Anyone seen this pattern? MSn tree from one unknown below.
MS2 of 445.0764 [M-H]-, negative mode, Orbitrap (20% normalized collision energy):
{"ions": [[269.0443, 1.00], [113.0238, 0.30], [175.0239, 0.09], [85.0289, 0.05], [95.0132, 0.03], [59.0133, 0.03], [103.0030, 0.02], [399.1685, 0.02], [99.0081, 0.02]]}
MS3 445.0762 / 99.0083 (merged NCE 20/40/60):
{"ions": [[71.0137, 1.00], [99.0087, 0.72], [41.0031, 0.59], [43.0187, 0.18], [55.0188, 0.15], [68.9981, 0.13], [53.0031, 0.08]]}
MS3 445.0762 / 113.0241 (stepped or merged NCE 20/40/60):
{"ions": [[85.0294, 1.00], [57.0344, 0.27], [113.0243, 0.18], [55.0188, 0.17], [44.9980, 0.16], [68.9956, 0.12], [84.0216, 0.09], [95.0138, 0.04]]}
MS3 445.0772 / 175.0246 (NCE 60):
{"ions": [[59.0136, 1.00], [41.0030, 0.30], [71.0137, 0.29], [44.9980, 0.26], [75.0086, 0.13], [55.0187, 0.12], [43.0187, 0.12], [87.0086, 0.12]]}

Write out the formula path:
C21H17O11-, minus C17H14O8 gives C4H3O3-
C21H17O11-, minus C16H12O8 gives C5H5O3-
C21H17O11-, minus C15H10O5 gives C6H7O6-
Formula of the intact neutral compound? C21H18O11
Predicted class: Flavonoids / Flavonoid glycosides
Proposed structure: O=C(O)C1OC(Oc2cc3oc(-c4ccccc4)cc(=O)c3c(O)c2O)C(O)C(O)C1O
Compound: Baicalin
Organism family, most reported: Lamiaceae
